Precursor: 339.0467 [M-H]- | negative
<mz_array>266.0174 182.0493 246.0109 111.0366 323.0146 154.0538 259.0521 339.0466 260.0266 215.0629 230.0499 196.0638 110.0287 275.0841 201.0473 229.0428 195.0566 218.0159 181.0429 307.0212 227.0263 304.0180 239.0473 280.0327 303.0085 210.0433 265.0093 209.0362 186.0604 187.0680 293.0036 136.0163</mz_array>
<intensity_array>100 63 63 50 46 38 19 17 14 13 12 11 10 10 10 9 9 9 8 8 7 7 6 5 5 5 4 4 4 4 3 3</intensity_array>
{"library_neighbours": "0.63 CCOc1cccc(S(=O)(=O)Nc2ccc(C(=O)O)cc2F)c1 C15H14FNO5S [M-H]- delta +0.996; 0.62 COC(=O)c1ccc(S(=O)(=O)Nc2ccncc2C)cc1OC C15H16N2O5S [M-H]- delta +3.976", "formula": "C14H13FN2O5S", "precursor_ion": "C14H12FN2O5S-", "smiles": "COC(=O)c1ccc(S(=O)(=O)Nc2ccncc2F)cc1OC", "instrument": "Bruker timsTOF Pro 2", "collision_energy": "40 eV", "ccs": "175.5"}
